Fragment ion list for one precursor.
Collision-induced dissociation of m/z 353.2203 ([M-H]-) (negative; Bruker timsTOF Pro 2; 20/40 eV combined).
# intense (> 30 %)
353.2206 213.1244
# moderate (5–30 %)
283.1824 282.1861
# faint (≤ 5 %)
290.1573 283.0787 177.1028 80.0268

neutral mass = 354.2267
precursor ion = C17H29N4O4-
fragments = 177.1028 C10H13N2O-; 80.0268 C3H2N3-
formula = C17H30N4O4
rdbe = 5
groups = amide; tertiary amine; urea; piperidine; morpholine
smiles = CCNC(=O)NC(=O)C(C)N1CCC(CC(=O)N2CCOCC2)CC1
